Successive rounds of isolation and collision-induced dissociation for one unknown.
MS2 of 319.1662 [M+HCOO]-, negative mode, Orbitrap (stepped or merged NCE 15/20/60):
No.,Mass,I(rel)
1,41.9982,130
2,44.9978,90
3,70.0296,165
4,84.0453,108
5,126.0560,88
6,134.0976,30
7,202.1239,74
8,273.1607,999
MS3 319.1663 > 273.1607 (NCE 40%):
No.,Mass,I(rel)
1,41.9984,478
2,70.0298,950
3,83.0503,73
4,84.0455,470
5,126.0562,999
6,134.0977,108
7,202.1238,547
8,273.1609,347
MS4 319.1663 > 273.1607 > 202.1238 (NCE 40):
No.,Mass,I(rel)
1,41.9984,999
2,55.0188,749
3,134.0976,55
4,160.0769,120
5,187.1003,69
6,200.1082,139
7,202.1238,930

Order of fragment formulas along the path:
C17H23N2O4- -(CH2O2)-> C16H21N2O2- -(C3H5NO)-> C13H16NO-
- Write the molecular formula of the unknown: C16H22N2O2
- Report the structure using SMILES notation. CCc1cc(NC(=O)C2(C)CCC(=O)NC2)ccc1C
